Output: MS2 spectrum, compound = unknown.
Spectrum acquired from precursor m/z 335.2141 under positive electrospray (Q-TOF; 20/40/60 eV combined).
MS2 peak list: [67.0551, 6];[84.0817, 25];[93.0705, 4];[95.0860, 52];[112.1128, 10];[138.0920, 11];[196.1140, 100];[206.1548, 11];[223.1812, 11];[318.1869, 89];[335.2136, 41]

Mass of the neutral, [M+H]+ basis: 335.2141 - 1.0073 = 334.2068 Da
formula_candidates=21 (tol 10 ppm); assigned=C19H27FN2O2; error=+3.5 ppm; rdbe=7
What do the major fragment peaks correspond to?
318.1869 C19H25FNO2+, loss of ammonia (H3N)
196.1140 C11H15FNO+, loss of C8H13NO
112.1128 C7H14N+, loss of C12H14FNO2
95.0860 C7H11+, loss of C12H17FN2O2
84.0817 C5H10N+, loss of C14H18FNO2
67.0551 C5H7+, loss of C14H21FN2O2
Bond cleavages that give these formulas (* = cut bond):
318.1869 *CC1CCC(C(=O)N2CCCC2COc2ccc(F)cc2)CC1
196.1140 *N1CCCC1COc1ccc(F)cc1
112.1128 *C1CCC(CN)CC1
95.0860 *CC1CCC(*)CC1
Our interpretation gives 1-[(1r,4r)-4-[(2S)-2-[(4-fluorophenoxy)methyl]pyrrolidine-1-carbonyl]cyclohexyl]methanamine (C19H27FN2O2): NCC1CCC(C(=O)N2CCCC2COc2ccc(F)cc2)CC1
